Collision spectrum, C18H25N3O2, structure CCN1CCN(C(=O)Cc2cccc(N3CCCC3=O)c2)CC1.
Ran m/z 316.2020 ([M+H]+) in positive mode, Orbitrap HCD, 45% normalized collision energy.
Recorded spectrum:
72.0804:14 113.1067:7 115.1225:100 174.0910:44 273.1596:8
